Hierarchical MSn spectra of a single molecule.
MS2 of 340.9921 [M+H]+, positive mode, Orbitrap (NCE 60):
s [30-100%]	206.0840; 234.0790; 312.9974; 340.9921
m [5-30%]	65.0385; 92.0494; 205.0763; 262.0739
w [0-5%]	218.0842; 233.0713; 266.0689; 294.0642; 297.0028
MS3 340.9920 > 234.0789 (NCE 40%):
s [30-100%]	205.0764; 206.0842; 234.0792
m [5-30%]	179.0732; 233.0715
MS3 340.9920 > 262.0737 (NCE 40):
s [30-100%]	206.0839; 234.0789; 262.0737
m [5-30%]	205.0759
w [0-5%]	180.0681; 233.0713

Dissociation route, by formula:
C16H10BrN2O2+ -(CBrO)-> C15H10N2O+
C16H10BrN2O2+ -(Br)-> C16H10N2O2+
Formula: C16H9BrN2O2. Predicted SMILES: O=c1oc2ccc(Br)cc2cc1-c1nc2ccccc2[nH]1.
